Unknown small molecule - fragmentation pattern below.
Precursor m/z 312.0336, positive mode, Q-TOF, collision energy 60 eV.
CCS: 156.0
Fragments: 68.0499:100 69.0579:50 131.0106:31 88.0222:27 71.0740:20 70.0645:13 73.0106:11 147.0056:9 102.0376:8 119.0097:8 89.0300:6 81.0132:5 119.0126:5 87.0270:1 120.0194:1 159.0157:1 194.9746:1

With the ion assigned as [M+H]+, the free molecule has mass 312.0336 - 1.0073 = 311.0263.
Got 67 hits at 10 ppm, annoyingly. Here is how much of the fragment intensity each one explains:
C11H12F3NO2S2 +0.5 ppm, 100%
C9H9N7O2S2 +1.3 ppm, 100%
C8H11ClFN5O3S +2.6 ppm, 100%
No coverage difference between C11H12F3NO2S2 and C9H9N7O2S2 was observed; formula = C11H12F3NO2S2 (+0.5 ppm, RDBE 5).
The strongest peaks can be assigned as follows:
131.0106 C6H2F3+, loss of C5H11NO2S2
102.0376 C4H8NS+, loss of C7H5F3O2S
88.0222 C3H6NS+, loss of C8H7F3O2S
73.0106 C3H5S+, loss of C8H8F3NO2S
71.0740 C4H9N+, loss of C7H4F3O2S2
69.0579 C4H7N+, loss of C7H6F3O2S2
68.0499 C4H6N+, loss of C7H7F3O2S2
Q: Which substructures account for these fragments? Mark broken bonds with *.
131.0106 *c1cc(F)c(F)cc1F
Best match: O=S(=O)(c1cc(F)c(F)cc1F)N1CCCSCC1 [C11H12F3NO2S2]
